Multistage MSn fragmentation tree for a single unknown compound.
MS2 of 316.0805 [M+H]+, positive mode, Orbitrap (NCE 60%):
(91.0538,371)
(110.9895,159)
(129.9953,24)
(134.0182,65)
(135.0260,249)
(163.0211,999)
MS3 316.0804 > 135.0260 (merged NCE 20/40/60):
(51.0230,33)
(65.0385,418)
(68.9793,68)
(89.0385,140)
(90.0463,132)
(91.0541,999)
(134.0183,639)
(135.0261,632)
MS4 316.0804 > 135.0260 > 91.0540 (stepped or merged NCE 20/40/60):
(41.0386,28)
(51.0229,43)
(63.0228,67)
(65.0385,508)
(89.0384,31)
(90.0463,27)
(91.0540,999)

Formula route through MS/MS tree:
C17H15FNO2S+ -(C9H8FNO2)-> C8H7S+ -(CS)-> C7H7+
Elemental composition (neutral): C17H14FNO2S. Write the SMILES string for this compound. O=C(Cc1ccc(F)cc1)NCc1ccc(-c2cccs2)o1.
